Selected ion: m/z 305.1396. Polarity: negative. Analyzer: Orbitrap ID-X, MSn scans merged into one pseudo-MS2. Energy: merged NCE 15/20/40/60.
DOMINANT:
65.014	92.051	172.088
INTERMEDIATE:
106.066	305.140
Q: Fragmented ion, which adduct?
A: [M-H]-
Q: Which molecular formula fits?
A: C18H18N4O
Q: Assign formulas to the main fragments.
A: 172.088 C10H10N3-; 106.066 C7H8N-; 92.051 C6H6N-
Q: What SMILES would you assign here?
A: Cc1ccc(NC(=O)Nc2cc(C)nn2-c2ccccc2)cc1
